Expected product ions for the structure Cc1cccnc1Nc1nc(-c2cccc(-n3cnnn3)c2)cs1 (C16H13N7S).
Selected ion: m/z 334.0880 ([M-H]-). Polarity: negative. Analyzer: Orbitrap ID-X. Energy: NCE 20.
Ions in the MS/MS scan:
[306.081 100] [334.087 64][C16H12N7S-] [132.056 20] [173.017 18][C9H5N2S-] [199.020 8] [272.093 6] [214.031 6] [258.077 4]
